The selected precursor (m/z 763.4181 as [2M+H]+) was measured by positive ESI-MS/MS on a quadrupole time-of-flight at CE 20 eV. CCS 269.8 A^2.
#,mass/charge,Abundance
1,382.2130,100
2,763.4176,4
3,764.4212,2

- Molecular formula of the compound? C22H27N3O3
- Interpreted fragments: 382.2130 C22H28N3O3+
